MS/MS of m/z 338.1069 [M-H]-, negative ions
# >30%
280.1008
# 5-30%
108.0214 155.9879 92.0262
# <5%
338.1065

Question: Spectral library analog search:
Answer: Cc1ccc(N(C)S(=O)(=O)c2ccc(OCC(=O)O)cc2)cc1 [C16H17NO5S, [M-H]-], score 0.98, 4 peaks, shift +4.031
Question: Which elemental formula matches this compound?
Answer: C16H21NO5S
Question: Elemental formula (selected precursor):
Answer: C16H20NO5S-
Question: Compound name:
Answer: rac-2-{4-[(3aR,7aR)-octahydro-1H-indole-1-sulfonyl]phenoxy}acetic acid
Question: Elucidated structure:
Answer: O=C(O)COc1ccc(S(=O)(=O)N2CCC3CCCCC32)cc1
Question: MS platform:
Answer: Bruker timsTOF Pro 2
Question: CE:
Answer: 20/40/60 eV combined
Question: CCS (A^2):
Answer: 185.0
